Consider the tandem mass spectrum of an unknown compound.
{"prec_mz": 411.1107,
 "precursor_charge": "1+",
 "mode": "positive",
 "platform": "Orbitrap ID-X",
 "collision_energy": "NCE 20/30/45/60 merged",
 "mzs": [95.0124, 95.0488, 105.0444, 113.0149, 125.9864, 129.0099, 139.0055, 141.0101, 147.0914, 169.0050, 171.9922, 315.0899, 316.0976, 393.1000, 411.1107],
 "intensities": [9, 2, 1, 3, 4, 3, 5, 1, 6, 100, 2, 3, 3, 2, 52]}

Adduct [M+H]+ -> M = 411.1107 - 1.0073 = 410.1034 Da
Of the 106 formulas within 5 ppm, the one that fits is C22H19ClN2O4 (+0.2 ppm, RDBE 14).
Interpretation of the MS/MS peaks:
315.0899 C17H16ClN2O2+, loss of C5H4O2
169.0050 C8H6ClO2+, loss of C14H14N2O2
147.0914 C9H11N2+, loss of C13H9ClO4
125.9864 C6H3ClO+, loss of C16H17N2O3
95.0124 C5H3O2+, loss of C17H17ClN2O2
Substructure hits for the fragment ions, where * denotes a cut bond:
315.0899 *N1CCCc2cc(NC(=O)c3cc(Cl)ccc3OC)ccc21
169.0050 *C(=O)c1cc(Cl)ccc1OC
147.0914 *Nc1ccc2c(c1)CCCN2*
125.9864 *Oc1ccc(Cl)cc1*
In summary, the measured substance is c1(C(=O)N2CCCc3cc(NC(=O)c4cc(Cl)ccc4OC)ccc32)ccco1, of composition C22H19ClN2O4.
